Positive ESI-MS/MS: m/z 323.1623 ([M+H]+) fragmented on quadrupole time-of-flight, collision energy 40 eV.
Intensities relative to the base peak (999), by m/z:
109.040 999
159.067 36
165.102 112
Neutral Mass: 322.1542
Candidate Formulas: C14H19FN6O2 (-1.0 ppm), C16H22F4O2 (-1.8 ppm), C17H18N6O (+2.5 ppm), C16H25F3OS (-8.7 ppm); 39 CHNOPSFCl formulas within 10 ppm
Formula: C17H18N6O
Fragments: 165.102 C9H13N2O+, 159.067 C8H7N4+, 109.040 C5H5N2O+
Smiles: CCC(C)n1nc(C(=O)Nc2nc3cc(C#N)ccc3[nH]2)cc1C
Name: 1-(butan-2-yl)-N-(5-cyano-1H-1,3-benzodiazol-2-yl)-5-methyl-1H-pyrazole-3-carboxamide
